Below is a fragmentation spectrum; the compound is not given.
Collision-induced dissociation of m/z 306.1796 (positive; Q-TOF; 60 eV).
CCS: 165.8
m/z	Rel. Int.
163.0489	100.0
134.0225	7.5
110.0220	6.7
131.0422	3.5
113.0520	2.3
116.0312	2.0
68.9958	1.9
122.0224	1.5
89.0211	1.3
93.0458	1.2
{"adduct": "[M+H]+", "formula": "C14H22F3N3O", "smiles": "c1nn(C)c(C(F)(F)F)c1CN(C)C1CCC(CO)CC1"}
